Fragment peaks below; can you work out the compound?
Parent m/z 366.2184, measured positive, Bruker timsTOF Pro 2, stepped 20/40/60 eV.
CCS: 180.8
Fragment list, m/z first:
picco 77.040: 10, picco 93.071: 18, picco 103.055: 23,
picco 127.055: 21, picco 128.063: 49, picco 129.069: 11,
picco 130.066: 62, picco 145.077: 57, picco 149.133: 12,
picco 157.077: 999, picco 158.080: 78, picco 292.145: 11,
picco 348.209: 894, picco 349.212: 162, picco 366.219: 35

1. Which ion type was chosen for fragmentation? [M+H]+
2. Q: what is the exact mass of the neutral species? 365.2103
3. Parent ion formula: C22H28N3O2+
4. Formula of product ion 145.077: C9H9N2+
5. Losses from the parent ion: H2O (water) to 348.209
6. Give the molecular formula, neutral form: C22H27N3O2
7. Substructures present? amide; alcohol; benzene ring; pyrazole
8. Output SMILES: O=C(CC12CC3CC(CC(O)(C3)C1)C2)NCc1ccc(-n2cccn2)cc1
